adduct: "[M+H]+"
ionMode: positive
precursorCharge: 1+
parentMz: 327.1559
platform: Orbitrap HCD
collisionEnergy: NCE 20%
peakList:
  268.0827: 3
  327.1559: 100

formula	C16H18N6O2
smiles	CC(C)NC(=O)Cc1nnc2cc(-c3nc(C4CC4)no3)ccn12
name	2-[7-(3-CYCLOPROPYL-1,2,4-OXADIAZOL-5-YL)-[1,2,4]TRIAZOLO[4,3-A]PYRIDIN-3-YL]-N-(PROPAN-2-YL)ACETAMIDE
